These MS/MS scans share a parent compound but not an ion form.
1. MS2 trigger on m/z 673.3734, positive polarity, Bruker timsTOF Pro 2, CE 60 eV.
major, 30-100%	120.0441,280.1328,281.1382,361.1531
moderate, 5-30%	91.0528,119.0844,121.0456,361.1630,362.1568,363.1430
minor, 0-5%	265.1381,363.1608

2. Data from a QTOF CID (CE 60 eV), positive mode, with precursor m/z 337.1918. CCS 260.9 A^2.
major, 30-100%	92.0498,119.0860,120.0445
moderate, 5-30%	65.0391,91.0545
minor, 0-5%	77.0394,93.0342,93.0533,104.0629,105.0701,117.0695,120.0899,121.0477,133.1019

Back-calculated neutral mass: 336.1831 from 673.3734 as [2M+H]+; 336.1845 from 337.1918 as [M+H]+.
{"formula": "C21H24N2O2", "fragments": "from the [2M+H]+ precursor, 280.1328 C18H18NO2+; 120.0441 C7H6NO+; 119.0844 C9H11+; 91.0528 C7H7+", "smiles": "Cc1ccc(CCC(=O)Nc2ccc(C(=O)NC3CC3)cc2)c(C)c1"}
